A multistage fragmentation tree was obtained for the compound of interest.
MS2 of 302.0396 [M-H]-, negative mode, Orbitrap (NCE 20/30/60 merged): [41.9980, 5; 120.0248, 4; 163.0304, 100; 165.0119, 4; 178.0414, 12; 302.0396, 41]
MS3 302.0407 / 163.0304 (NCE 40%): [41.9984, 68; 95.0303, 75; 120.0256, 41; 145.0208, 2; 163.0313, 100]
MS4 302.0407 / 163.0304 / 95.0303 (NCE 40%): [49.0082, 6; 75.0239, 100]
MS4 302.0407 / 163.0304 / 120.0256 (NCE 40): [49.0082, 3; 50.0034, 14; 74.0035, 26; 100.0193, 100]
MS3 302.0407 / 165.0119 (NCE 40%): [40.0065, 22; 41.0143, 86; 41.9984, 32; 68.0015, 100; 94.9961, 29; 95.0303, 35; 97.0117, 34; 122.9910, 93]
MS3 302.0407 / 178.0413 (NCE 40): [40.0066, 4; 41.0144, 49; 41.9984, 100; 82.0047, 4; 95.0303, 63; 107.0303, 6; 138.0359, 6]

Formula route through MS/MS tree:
C14H9FN3O2S-, minus C7H4FNO gives C7H5N2OS-
1. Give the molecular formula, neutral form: C14H10FN3O2S
2. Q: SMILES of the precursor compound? O=C(Nc1nnc(Cc2cccs2)o1)c1ccc(F)cc1
